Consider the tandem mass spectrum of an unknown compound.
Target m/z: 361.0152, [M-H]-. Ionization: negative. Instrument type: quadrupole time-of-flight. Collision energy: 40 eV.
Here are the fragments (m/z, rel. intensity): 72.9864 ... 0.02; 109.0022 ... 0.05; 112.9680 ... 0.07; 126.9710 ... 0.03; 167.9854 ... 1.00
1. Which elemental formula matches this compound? C13H10ClF3N4OS
2. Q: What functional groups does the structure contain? urea, benzene ring, trifluoromethyl, aryl chloride
3. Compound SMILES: O=C(Nc1nnc(C(F)(F)F)s1)NC1CCc2cc(Cl)ccc21
